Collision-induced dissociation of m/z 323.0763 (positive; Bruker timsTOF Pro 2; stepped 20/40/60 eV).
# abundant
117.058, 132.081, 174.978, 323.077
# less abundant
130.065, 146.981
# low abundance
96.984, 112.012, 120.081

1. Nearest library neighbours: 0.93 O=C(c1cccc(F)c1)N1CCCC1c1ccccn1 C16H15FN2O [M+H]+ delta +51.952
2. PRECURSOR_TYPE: [M+H]+
3. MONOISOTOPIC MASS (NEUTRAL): 322.0684
4. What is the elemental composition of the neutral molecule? C16H13ClF2N2O
5. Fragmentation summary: 174.978 C7H2ClF2O+; 146.981 C6H2ClF2+; 132.081 C9H10N+; 130.065 C9H8N+; 117.058 C8H7N+
6. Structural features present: amide; benzene ring; pyridine; pyrrolidine; aryl fluoride; aryl chloride
7. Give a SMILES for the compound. O=C(c1cc(F)c(F)cc1Cl)N1CCCC1c1ccccn1
